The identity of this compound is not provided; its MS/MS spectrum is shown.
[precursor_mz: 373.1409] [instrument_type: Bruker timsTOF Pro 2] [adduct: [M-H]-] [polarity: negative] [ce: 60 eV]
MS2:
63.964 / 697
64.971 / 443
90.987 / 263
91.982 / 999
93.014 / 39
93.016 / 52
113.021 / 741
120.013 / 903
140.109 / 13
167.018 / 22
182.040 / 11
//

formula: C17H24F2N2O3S
name: N-[1-(3,4-difluorophenyl)ethyl]-2-(1,1-dioxo-1lambda6,2-thiazolidin-2-yl)hexanamide
smiles: CCCCC(C(=O)NC(C)c1ccc(F)c(F)c1)N1CCCS1(=O)=O
